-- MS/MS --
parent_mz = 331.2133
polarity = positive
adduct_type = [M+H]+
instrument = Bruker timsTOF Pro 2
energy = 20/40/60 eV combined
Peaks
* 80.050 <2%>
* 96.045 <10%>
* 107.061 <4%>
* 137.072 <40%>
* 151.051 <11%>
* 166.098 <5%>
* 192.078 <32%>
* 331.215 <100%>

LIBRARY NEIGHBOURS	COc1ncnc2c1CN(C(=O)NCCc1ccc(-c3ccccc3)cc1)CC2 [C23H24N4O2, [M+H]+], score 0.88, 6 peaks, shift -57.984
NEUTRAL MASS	330.2056
FORMULA	C18H26N4O2
FRAGMENTS	192.078 C9H10N3O2+, 166.098 C8H12N3O+, 137.072 C7H9N2O+, 107.061 C6H7N2+, 96.045 C5H6NO+
GROUPS	methoxy, urea, pyrimidine
SMILES	COc1ncnc2c1CN(C(=O)NC1CC1C1CCCCC1)CC2
